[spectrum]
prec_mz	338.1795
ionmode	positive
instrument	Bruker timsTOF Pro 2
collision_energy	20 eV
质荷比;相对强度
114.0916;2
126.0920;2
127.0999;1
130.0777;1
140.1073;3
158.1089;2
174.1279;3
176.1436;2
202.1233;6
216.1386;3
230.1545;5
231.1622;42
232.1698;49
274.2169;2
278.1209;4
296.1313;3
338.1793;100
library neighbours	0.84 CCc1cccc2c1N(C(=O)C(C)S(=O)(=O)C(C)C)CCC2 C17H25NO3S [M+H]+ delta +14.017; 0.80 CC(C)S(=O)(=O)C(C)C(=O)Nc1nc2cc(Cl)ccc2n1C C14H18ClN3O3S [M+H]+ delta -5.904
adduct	[M+H]+
neutral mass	337.1712
formula	C18H27NO3S
fragments	278.1209 C15H20NO2S+, 232.1698 C15H22NO+, 231.1622 C15H21NO+, 230.1545 C15H20NO+, 202.1233 C13H16NO+
smiles	CC(C)S(=O)(=O)C(C)C(=O)N1CCCC(c2ccccc2)CC1
